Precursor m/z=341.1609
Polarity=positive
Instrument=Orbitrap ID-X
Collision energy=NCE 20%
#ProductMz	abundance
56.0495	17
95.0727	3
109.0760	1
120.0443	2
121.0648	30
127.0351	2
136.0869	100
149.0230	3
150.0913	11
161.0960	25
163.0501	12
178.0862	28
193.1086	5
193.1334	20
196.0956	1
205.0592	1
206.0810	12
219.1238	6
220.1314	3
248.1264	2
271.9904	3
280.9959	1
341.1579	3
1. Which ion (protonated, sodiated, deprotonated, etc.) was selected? [M+H]+
2. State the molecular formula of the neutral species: C18H20N4O3
3. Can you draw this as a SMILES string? CCn1cccc1-c1noc(CNC(=O)C(C)Oc2ccccc2)n1
